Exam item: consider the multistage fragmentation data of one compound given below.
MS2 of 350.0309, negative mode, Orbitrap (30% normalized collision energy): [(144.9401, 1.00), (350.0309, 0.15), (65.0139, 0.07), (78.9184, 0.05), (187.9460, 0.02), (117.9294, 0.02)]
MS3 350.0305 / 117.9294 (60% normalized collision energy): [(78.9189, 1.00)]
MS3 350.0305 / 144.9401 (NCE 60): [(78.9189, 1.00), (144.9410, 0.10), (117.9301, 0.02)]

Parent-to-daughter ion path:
C15H14BrFN3O-, minus C12H12FNO gives C3H2BrN2-
Which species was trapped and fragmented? [M-H]-
Anyone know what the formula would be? C15H15BrFN3O
SMILES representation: O=C(c1[nH]ncc1Br)N1CCCC1Cc1cccc(F)c1
